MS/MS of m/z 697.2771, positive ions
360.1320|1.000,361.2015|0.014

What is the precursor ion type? [2M+Na]+
Monoisotopic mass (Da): 337.1426
Candidate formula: C19H19N3O3
MS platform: Bruker timsTOF Pro 2
Collision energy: 40 eV
Collision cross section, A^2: 252.8
